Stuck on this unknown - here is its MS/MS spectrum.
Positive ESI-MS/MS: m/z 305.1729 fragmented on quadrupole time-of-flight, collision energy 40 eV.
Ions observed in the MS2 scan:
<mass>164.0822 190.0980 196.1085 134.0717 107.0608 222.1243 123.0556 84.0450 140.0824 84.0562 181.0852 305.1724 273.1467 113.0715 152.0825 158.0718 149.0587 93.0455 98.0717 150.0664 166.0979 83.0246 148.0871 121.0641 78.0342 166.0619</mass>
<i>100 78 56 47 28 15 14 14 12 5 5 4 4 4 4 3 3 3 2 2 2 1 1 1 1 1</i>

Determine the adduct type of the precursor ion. [M+H]+
What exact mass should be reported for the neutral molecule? 304.1648
Precursor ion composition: C14H21N6O2+
Base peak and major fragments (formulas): 222.1243 C11H16N3O2+, 196.1085 C9H14N3O2+, 190.0980 C10H12N3O+, 164.0822 C8H10N3O+, 134.0717 C7H8N3+, 123.0556 C6H7N2O+, 107.0608 C6H7N2+, 84.0450 C4H6NO+
Give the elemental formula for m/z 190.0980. C10H12N3O+
What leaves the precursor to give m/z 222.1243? C3H5N3
Best-fit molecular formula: C14H20N6O2
RDB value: 8
Moieties: methoxy, aniline nitrogen, pyrrolidine, pyrimidine
Resolved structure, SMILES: N1(c2nc(C)cc(OC)n2)CC(OC)CC1c1nc(C)n[nH]1
